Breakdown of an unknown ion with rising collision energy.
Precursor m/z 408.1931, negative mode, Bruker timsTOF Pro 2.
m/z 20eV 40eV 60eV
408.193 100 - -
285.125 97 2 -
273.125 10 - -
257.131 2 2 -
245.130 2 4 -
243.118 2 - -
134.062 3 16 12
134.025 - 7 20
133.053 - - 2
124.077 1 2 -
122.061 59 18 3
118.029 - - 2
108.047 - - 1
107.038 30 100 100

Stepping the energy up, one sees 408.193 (C23H26N3O4-) lose its lead to 107.038 (C6H5NO-).
{"adduct": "[M-H]-", "fragments": "285.125 C16H17N2O3-, 273.125 C15H17N2O3-, 134.062 C8H8NO-, 134.025 C7H4NO2-, 122.061 C7H8NO-, 107.038 C6H5NO-", "formula": "C23H27N3O4", "smiles": "COc1ccccc1NC(=O)CN1CCCCC1C(=O)Nc1ccc2c(c1)CCO2"}
